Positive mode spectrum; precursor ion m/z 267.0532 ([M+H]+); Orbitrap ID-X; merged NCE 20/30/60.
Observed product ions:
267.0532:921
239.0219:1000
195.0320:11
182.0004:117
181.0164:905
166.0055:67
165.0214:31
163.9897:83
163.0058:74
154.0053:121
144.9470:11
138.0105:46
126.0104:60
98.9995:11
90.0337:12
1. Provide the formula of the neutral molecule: C12H11ClN2O3
2. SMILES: CCOC(=O)Cn1cnc2cc(Cl)ccc2c1=O
3. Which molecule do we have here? ethyl 2-(7-chloro-4-oxo-3,4-dihydroquinazolin-3-yl)acetate
